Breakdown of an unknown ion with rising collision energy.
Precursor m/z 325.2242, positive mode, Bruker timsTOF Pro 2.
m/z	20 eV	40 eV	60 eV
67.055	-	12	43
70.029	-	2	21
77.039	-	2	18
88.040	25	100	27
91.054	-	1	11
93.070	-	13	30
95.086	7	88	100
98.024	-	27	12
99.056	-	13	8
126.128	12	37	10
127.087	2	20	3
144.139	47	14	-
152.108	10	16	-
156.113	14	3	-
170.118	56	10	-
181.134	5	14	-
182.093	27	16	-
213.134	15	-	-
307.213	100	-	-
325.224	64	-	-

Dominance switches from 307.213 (C16H27N4O2+) to 95.086 (C7H11+) across the collision energy range.
Adduct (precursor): [M+H]+. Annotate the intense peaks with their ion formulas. 307.213 C16H27N4O2+, 213.134 C9H17N4O2+, 182.093 C8H12N3O2+, 181.134 C10H17N2O+, 170.118 C9H16NO2+, 156.113 C7H14N3O+, 152.108 C9H14NO+, 144.139 C8H18NO+. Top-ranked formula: C16H28N4O3. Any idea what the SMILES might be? CC(C)c1noc(CCNC(=O)N(C)CC2CCCCC2O)n1.
